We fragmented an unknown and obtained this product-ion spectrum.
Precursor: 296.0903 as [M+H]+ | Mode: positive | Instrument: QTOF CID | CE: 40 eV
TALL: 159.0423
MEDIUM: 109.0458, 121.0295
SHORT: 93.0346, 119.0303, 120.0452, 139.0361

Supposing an [M+H]+ ion, M works out to 296.0903 - 1.0073 = 295.0830 Da.
Of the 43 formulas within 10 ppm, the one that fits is C15H12F3NO2 (+3.4 ppm, RDBE 9).
Given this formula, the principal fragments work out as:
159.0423 C8H6F3+, loss of C7H7NO2
121.0295 C7H5O2+, loss of C8H8F3N
Substructure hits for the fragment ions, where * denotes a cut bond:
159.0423 *Cc1ccc(C(F)(F)F)cc1
121.0295 *C(=O)c1ccccc1O
Conclusion: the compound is O=C(NCc1ccc(C(F)(F)F)cc1)c1ccccc1O, formula C15H12F3NO2.
